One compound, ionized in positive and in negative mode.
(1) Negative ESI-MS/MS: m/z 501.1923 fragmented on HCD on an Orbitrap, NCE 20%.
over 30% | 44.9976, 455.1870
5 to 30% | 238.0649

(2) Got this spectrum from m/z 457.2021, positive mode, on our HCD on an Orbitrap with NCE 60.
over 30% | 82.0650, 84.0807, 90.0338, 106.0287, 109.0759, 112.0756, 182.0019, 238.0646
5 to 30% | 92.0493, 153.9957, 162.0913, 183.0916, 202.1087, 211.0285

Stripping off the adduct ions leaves 456.1941 from 501.1923 as [M+HCOO]-; 456.1948 from 457.2021 as [M+H]+.
FORMULA	C22H28N6O3S
FRAGMENTS	from the [M+HCOO]- precursor, 455.1870 C22H27N6O3S-, 238.0649 C10H12N3O2S-
SMILES	CCC(C)n1nnc2cc(S(=O)(=O)N3CCC(C(=O)NCc4cccnc4)CC3)ccc21
NAME	1-{[1-(BUTAN-2-YL)-1H-1,2,3-BENZOTRIAZOL-5-YL]SULFONYL}-N-[(PYRIDIN-3-YL)METHYL]PIPERIDINE-4-CARBOXAMIDE
